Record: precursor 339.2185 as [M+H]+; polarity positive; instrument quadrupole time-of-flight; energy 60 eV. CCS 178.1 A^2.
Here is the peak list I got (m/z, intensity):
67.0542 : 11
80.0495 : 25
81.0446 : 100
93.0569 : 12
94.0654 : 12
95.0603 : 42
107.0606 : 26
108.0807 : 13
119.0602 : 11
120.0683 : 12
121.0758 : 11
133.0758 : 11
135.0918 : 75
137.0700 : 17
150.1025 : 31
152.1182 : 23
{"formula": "C20H26N4O", "smiles": "CC1(CNC(=O)N2CCC(c3ccn[nH]3)CC2)Cc2ccccc2C1"}
